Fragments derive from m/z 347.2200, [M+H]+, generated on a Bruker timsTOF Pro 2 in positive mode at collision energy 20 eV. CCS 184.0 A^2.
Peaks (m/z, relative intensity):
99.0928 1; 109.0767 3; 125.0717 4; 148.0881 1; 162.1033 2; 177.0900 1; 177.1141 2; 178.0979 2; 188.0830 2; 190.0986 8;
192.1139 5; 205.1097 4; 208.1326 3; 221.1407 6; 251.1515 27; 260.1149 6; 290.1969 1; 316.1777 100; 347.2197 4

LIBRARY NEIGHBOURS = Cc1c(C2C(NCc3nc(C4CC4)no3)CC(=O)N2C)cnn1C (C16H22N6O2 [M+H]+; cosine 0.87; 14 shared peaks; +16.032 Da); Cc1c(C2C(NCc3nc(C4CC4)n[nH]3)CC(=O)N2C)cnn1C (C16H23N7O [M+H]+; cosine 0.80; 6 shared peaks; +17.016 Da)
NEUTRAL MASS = 346.2117
CANDIDATE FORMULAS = C17H26N6O2 (+2.9 ppm), C22H28F2O (+5.5 ppm), C16H30N2O6 (+6.7 ppm), C18H31FO5 (-8.2 ppm), C15H25F3N6 (+9.9 ppm); 28 CHNOPSFCl formulas within 10 ppm
FORMULA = C17H26N6O2
PRECURSOR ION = C17H27N6O2+
FRAGMENTS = 316.1777 C16H22N5O2+, 251.1515 C12H19N4O2+, 190.0986 C10H12N3O+
NEUTRAL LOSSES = CH5N (methylamine) to 316.1777
SMILES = CCCCc1noc(CNC2CC(=O)N(C)C2c2cnn(C)c2C)n1
